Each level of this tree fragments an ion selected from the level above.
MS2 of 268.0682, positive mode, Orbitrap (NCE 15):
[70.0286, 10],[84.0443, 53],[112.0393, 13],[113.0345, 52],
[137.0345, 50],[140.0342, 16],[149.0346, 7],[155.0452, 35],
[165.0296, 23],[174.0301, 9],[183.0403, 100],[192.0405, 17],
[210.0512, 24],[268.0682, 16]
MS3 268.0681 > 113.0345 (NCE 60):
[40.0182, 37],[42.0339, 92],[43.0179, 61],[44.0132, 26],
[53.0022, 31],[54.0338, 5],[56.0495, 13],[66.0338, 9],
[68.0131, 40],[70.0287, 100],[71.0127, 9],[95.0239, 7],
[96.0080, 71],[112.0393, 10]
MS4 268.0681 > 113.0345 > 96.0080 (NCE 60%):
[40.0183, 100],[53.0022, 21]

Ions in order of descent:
C9H10N5O5+ -(C5H5N3O3)-> C4H5N2O2+ -(H3N)-> C4H2NO2+
- Adduct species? [M+H]+
- Elemental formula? C9H9N5O5
- Please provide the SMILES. [N-]=[N+]=NC1(CO)OC2C(Oc3nc(=O)ccn32)C1O
